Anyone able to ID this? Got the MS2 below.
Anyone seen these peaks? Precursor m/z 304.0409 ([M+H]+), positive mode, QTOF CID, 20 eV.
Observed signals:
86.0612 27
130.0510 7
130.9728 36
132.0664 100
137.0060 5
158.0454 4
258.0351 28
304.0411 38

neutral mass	303.0332
fragments	258.0351 C11H13ClNO2S+, 132.0664 C5H10NO3+, 130.9728 C5H4ClS+
formula	C12H14ClNO4S
groups	carboxylic acid; amide; morpholine; thiophene; aryl chloride
smiles	O=C(O)C1CN(C(=O)CCc2ccc(Cl)s2)CCO1
